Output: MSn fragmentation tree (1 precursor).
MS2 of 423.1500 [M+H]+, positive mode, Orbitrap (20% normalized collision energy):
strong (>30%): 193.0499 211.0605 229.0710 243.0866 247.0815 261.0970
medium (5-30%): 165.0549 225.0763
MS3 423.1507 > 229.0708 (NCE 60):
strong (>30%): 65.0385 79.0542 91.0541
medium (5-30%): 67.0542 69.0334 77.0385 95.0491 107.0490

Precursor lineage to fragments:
C17H27O12+ -(C7H14O6)-> C10H13O6+
Q: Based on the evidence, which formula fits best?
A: C17H26O12
Q: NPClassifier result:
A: Terpenoids / Monoterpenoids
Q: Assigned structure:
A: COC(=O)C1=COC(OC2OC(CO)C(O)C(O)C2O)C2C(CO)C(O)C(O)C12
